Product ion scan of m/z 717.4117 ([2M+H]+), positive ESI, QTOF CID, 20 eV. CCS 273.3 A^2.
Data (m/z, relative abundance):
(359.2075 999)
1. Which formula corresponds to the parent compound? C19H26N4O3
